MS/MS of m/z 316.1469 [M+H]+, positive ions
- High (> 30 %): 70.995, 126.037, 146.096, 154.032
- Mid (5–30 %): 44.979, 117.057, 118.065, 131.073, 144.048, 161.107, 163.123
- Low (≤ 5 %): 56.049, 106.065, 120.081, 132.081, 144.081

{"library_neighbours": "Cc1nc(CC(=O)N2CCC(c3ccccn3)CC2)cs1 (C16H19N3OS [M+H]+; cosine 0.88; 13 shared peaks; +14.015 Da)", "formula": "C17H21N3OS", "fragments": "163.123 C10H15N2+; 161.107 C10H13N2+; 154.032 C7H8NOS+; 146.096 C10H12N+; 126.037 C6H8NS+", "smiles": "CCc1nc(CC(=O)N2CCC(c3ccccn3)CC2)cs1", "instrument": "Orbitrap ID-X", "collision_energy": "60% (normalized)"}
